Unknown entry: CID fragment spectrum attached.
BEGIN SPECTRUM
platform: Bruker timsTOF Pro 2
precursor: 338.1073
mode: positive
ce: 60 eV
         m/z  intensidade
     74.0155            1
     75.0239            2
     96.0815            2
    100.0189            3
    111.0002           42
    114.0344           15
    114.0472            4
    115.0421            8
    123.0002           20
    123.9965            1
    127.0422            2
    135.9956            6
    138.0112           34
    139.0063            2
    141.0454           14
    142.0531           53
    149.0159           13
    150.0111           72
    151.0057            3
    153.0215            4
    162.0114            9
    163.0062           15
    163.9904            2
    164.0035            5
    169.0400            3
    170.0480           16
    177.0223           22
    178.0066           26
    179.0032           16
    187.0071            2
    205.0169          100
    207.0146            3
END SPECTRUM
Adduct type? [M+H]+. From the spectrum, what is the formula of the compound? C16H17ClFN3O2. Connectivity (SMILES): O=C(c1cnn(-c2ccc(Cl)cc2)c1)N1CCCC(F)(CO)C1. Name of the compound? {1-[1-(4-chlorophenyl)-1H-pyrazole-4-carbonyl]-3-fluoropiperidin-3-yl}methanol.
